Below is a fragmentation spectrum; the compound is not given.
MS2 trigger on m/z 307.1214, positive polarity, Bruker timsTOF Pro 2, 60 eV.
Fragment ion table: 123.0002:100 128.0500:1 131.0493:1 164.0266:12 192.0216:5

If [M+H]+ is correct, the neutral compound is 307.1214 - 1.0073 = 306.1141 Da.
Accurate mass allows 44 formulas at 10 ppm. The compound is C16H19ClN2O2 (+2.0 ppm, 8 rings plus double bonds).
Explained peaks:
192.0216 C10H7ClNO+, loss of C6H13NO
164.0266 C9H7ClN+, loss of C7H13NO2
ID: Cn1c(C(=O)NCC2CCCC2O)c(Cl)c2ccccc21  FORMULA: C16H19ClN2O2
